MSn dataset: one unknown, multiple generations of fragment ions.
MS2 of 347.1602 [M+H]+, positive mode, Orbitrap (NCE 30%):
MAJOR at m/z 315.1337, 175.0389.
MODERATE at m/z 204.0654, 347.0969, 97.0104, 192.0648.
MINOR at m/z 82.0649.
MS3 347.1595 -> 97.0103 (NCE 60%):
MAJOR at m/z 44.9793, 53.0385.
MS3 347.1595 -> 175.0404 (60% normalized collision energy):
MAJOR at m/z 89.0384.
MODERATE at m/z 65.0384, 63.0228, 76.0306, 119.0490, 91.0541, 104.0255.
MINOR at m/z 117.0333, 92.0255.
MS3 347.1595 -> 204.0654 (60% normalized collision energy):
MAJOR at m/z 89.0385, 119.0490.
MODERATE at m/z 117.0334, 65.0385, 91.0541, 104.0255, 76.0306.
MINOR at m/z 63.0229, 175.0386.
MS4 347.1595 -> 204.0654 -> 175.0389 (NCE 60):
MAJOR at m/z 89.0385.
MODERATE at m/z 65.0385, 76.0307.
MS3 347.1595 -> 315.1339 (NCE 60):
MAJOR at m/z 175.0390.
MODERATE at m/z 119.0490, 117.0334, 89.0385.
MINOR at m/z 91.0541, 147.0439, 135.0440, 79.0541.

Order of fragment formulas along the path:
C18H23N2O5+ -(C5H18NO5)-> C13H5N+
C18H23N2O5+ -(C7H13NO2)-> C11H10NO3+ -(CH3N)-> C10H7O3+
C18H23N2O5+ -(CH4O)-> C17H19N2O4+
1. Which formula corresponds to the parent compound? C18H22N2O5
2. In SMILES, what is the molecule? COC(=O)N1CCC(CNC(=O)c2cc3cccc(OC)c3o2)CC1
